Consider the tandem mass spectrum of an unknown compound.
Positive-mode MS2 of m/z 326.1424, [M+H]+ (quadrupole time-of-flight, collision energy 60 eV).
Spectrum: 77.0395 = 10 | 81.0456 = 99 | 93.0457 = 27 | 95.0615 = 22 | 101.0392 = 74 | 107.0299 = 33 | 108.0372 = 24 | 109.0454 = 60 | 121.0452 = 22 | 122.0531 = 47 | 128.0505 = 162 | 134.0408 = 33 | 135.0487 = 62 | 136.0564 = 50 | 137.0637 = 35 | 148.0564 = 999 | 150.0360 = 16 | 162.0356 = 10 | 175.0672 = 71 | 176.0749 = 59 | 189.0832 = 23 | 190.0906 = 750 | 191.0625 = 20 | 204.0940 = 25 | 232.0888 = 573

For [M+H]+ the neutral molecule weighs 326.1424 - 1.0073 = 325.1351.
formula_candidates=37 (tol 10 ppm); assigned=C17H16FN5O; error=+3.8 ppm; rdbe=12
Identify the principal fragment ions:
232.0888 C12H11FN3O+, loss of C5H6N2
190.0906 C11H11FN2+, loss of C6H6N3O
176.0749 C10H9FN2+, loss of C7H8N3O
175.0672 C10H8FN2+, loss of C7H9N3O
136.0564 C8H7FN+, loss of C9H10N4O
135.0487 C8H6FN+, loss of C9H11N4O
109.0454 C7H6F+, loss of C10H11N5O; fluorobenzyl
Cleavage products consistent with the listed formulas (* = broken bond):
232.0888 *C(=O)NCc1ccc(-n2ccnc2C)c(F)c1
190.0906 *Cc1ccc(-n2ccnc2C)c(F)c1
176.0749 *c1ccc(-n2ccnc2C)c(F)c1
175.0672 *c1ccc(-n2ccnc2C)c(F)c1
Verdict: Cc1cnc(C(=O)NCc2ccc(-n3ccnc3C)c(F)c2)cn1 (formula C17H16FN5O).
